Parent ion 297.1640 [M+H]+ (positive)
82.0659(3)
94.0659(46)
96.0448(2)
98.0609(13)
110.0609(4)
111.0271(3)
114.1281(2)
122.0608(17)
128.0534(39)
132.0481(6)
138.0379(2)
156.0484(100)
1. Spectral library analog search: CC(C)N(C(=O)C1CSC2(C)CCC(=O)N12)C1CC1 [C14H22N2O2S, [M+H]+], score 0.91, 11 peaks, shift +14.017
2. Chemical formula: C15H24N2O2S
3. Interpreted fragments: 156.0484 C7H10NOS+; 132.0481 C5H10NOS+; 128.0534 C6H10NS+; 122.0608 C7H8NO+; 110.0609 C6H8NO+; 98.0609 C5H8NO+; 94.0659 C6H8N+; 82.0659 C5H8N+
4. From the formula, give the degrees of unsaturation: 5
5. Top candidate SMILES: C(C)N(C(=O)C1CSC2(C)CCC(=O)N12)C1CCCC1
6. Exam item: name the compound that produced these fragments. N-cyclopentyl-N-ethyl-7a-methyl-5-oxo-hexahydropyrrolo[2,1-b][1,3]thiazole-3-carboxamide
7. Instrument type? Bruker timsTOF Pro 2
8. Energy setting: 40 eV
